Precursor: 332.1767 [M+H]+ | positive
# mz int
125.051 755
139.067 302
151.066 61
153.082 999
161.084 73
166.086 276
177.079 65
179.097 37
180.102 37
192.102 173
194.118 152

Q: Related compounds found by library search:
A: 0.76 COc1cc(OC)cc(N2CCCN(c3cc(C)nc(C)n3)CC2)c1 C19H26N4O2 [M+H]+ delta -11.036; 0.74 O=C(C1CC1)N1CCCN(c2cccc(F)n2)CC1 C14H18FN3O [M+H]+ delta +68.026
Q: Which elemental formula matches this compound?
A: C18H22FN3O2
Q: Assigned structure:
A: COc1cc(OC)cc(N2CCCN(c3cccc(F)n3)CC2)c1
Q: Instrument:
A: Orbitrap ID-X
Q: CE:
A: 45% (normalized)
